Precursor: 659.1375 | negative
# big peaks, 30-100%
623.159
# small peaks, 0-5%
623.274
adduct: [M+Cl]-
formula: C28H32O16
fragments: 623.159 C28H31O16-
neutral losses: ClH (hydrogen chloride) to 623.159
rdbe: 13
class: Flavonoids / Flavonoid glycosides
groups: phenol; alcohol; methoxy; glycoside; benzene ring
smiles: COc1cc(-c2oc3cc(O)cc(O)c3c(=O)c2OC2OC(CO)C(O)C(O)C2OC2OC(C)C(O)C(O)C2O)ccc1O
name: Isorhamnetin 3-neohesperidoside
instrument: Orbitrap ID-X
collision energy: NCE 15%
